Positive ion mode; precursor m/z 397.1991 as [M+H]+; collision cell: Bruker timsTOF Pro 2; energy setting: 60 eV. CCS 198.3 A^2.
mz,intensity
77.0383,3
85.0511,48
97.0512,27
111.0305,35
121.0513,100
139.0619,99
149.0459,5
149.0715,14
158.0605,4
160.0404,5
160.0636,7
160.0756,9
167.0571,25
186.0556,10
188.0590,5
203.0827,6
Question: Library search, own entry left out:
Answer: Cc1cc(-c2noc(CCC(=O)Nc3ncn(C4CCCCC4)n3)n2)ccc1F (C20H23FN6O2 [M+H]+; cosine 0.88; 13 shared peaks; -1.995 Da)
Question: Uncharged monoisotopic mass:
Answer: 396.1910
Question: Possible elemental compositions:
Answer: C19H28F4O4 (-1.4 ppm), C20H24N6O3 (+2.1 ppm), C17H30F2N2O4S (+6.0 ppm), C20H27ClF2N4 (+6.5 ppm), C13H29N6O6P (+8.1 ppm); 86 CHNOPSFCl formulas within 10 ppm
Question: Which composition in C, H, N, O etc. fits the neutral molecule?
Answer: C20H24N6O3
Question: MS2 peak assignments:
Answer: 139.0619 C5H7N4O+, 121.0513 C5H5N4+, 85.0511 C2H5N4+
Question: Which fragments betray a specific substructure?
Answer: 77.0383 = phenyl
Question: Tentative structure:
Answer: n1cn(C2CCCCC2)nc1NC(=O)CCc1nc(-c2ccc(OC)cc2)no1
